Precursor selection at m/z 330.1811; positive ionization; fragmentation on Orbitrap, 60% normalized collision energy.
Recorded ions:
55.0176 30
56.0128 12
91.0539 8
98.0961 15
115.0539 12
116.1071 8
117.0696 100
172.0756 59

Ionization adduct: [M+H]+. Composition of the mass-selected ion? C18H24N3O3+. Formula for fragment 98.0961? C6H12N+. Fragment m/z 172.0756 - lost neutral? C7H14N2O2. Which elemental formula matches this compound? C18H23N3O3. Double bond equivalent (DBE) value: 9. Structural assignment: c1nc(C(C)NC(=O)N2CC(C)OC(C)C2)oc1-c1ccccc1.
